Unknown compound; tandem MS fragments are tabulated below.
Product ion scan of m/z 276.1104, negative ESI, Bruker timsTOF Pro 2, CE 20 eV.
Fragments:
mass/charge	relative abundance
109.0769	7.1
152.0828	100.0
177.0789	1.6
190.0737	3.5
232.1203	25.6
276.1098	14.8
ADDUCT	[M-H]-
FORMULA	C12H15N5O3
SMILES	CCCn1cc(C(=O)Nc2ccn(CC(=O)O)n2)cn1
